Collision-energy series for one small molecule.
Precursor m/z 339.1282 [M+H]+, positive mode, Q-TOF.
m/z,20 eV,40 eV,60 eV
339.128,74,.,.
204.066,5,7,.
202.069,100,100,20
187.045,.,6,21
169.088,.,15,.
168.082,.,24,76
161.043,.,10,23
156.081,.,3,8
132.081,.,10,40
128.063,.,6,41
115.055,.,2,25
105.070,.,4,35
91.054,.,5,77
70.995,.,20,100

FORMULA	C18H18N4OS
NAME	5-methyl-N-{[2-(2-phenylethyl)-1,3-thiazol-4-yl]methyl}pyrazine-2-carboxamide
SMILES	c1(C)cnc(C(=O)NCc2csc(CCc3ccccc3)n2)cn1
